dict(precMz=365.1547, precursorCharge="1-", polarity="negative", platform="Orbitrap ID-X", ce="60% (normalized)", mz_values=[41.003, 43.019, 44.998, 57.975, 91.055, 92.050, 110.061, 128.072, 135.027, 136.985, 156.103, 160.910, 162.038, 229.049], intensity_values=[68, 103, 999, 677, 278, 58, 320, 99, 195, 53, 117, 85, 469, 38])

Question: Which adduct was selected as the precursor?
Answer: [M+HCOO]-
Question: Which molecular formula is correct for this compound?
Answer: C17H24N2O2S
Question: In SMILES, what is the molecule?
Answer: CCOC(=O)C1CCN(C(=S)NCCc2ccccc2)CC1
